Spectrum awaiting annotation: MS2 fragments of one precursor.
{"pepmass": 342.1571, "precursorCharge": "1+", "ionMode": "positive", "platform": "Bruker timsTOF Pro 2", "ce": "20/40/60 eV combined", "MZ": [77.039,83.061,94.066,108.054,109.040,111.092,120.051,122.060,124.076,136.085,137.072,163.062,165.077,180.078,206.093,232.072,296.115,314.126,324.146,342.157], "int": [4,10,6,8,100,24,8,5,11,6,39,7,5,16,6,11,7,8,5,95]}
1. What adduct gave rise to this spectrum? [M+H]+
2. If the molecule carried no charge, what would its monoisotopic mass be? 341.1488
3. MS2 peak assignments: 232.072 C11H10N3O3+, 124.076 C7H10NO+, 111.092 C6H11N2+
4. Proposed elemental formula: C17H19N5O3
5. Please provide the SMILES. CCn1nc(C)cc1-c1nc(CC(=O)Nc2ccccc2OC)no1
6. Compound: 2-[5-(1-ethyl-3-methyl-1H-pyrazol-5-yl)-1,2,4-oxadiazol-3-yl]-N-(2-methoxyphenyl)acetamide
